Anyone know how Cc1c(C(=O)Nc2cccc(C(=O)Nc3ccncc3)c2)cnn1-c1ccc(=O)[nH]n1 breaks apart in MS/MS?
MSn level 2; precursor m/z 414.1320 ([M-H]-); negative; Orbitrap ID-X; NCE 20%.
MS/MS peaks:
173.0350 5%
175.0621 100%
201.0413 63%
212.0825 15%
238.0618 17%
414.1321 60%
